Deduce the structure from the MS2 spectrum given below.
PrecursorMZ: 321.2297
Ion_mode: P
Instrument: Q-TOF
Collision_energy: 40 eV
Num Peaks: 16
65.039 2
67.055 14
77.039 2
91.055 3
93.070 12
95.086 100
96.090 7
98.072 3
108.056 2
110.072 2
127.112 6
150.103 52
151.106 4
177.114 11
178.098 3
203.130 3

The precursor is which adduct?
[M+H]+
Give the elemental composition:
C17H28N4O2
Groups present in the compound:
lactam, methoxy, secondary amine, pyrazole
Deduced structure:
COC1(C)CC(NC2CCCN(c3ccn(C)n3)C2=O)C1(C)C
